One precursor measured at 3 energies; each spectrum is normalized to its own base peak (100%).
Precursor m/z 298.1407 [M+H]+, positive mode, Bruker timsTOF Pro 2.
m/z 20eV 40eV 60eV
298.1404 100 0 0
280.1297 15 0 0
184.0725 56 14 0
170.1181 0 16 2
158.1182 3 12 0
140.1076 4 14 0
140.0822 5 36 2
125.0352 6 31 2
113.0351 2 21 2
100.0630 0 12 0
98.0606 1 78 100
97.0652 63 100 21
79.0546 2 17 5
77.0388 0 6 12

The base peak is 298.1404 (C13H20N3O5+) when the collision energy is low and 98.0606 (C5H8NO+) when it is high.
Main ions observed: 280.1297 C13H18N3O4+; 184.0725 C7H10N3O3+; 170.1181 C9H16NO2+; 158.1182 C8H16NO2+; 140.1076 C8H14NO+; 140.0822 C6H10N3O+; 125.0352 C5H5N2O2+; 113.0351 C4H5N2O2+. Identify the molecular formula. C13H19N3O5. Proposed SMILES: Cc1nn(CC(=O)N2CCOC(C3CCCO3)C2)c(=O)o1.
